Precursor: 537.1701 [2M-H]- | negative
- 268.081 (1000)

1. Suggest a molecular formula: C10H14F3NO4
2. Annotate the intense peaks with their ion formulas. 268.081 C10H13F3NO4-
3. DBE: 3
4. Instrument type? Bruker timsTOF Pro 2
5. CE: 20 eV
6. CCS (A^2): 228.1
